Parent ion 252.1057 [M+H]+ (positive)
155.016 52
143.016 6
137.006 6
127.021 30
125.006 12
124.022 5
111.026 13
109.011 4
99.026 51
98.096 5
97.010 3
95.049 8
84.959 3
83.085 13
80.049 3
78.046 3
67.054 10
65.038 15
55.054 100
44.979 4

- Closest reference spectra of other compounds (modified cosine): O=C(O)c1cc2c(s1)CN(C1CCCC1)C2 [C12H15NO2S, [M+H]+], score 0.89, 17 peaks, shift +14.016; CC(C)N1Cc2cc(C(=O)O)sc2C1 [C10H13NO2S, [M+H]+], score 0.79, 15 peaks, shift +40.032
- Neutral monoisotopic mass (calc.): 251.0980
- Possible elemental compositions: C11H11F2N5 (+0.7 ppm), C13H17NO2S (+1.7 ppm), C10H18FNO3S (-2.9 ppm); 5 CHNOPSFCl formulas within 5 ppm
- Assigned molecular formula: C13H17NO2S
- What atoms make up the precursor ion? C13H18NO2S+
- What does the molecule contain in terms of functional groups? carboxylic acid; tertiary amine; thiophene
- Structure, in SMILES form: C1CCCCC1N1Cc2cc(C(=O)O)sc2C1
- Instrument: Orbitrap ID-X
- CE: 60% (normalized)
